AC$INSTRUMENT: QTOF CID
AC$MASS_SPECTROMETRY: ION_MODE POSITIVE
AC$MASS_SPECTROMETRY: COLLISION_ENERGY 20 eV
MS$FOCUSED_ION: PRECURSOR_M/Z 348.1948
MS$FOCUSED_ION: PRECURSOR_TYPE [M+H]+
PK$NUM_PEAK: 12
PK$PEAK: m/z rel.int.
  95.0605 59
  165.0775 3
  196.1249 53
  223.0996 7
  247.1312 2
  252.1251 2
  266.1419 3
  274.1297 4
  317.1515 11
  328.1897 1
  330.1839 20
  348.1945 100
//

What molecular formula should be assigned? C16H22FN7O. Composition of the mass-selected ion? C16H23FN7O+. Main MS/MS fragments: 330.1839 C16H21FN7+, 317.1515 C15H18FN6O+, 266.1419 C12H17FN5O+, 223.0996 C10H12FN4O+, 196.1249 C10H15FN3+, 95.0605 C5H7N2+. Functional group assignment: amide; tertiary amine; pyrrolidine; pyrazole. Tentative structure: N(C)(CC1CC(F)CN1Cc1ccnn1C)C(=O)c1nccnc1N.
